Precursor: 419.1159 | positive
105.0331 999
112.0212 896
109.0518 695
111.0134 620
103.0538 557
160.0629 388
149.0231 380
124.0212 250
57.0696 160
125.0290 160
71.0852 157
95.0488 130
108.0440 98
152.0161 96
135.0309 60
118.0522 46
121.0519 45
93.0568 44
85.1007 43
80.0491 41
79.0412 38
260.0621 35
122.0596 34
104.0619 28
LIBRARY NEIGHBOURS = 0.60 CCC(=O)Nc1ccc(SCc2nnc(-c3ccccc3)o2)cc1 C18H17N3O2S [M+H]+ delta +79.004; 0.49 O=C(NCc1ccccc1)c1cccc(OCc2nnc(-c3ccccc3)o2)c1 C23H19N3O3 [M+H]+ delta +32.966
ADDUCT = [M+H]+
CANDIDATE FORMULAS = C22H18N4O3S (-3.2 ppm), C22H23FO3S2 (+3.2 ppm), C10H15F5N10OS (+3.6 ppm); 113 CHNOPSFCl formulas within 5 ppm
FORMULA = C22H18N4O3S
FRAGMENTS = 112.0212 C5H6NS+, 111.0134 C5H5NS+, 105.0331 C7H5O+
GROUPS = amide, thioether, benzene ring, pyridine
SMILES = O=C(CSc1ccncc1)Nc1ccc(OCc2nnc(-c3ccccc3)o2)cc1
NAME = N-{4-[(5-PHENYL-1,3,4-OXADIAZOL-2-YL)METHOXY]PHENYL}-2-(PYRIDIN-4-YLSULFANYL)ACETAMIDE
INSTRUMENT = Orbitrap ID-X
COLLISION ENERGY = NCE 60%
